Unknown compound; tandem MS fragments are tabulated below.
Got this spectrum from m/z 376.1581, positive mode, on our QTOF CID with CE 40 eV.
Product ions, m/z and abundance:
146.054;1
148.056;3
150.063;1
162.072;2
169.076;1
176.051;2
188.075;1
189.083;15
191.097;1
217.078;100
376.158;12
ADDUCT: [M+H]+
FORMULA: C21H18FN5O
SMILES: Cc1cc(C)n(-c2ccc(C(=O)Nc3cnn(-c4ccccc4)c3)cc2F)n1
